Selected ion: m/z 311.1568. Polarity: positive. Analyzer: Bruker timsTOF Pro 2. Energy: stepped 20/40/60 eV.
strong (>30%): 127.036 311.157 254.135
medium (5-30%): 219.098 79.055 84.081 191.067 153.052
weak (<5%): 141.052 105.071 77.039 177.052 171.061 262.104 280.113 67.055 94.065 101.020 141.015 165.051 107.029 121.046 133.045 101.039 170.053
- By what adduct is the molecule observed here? [M+H]+
- Which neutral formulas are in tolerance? C16H20F2N2O2 (+0.8 ppm), C11H21ClF2N6 (+3.5 ppm), C12H27N2O3PS (+4.9 ppm), C18H27ClS (-8.6 ppm), C15H28Cl2O2 (+9.3 ppm); 28 CHNOPSFCl formulas within 10 ppm
- Identify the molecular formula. C16H20F2N2O2
- Resolved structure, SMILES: C1C2CCC(CC1(O)Cc1ccc(F)cc1F)N2C(=O)NC
- Known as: 3-[(2,4-difluorophenyl)methyl]-3-hydroxy-N-methyl-8-azabicyclo[3.2.1]octane-8-carboxamide
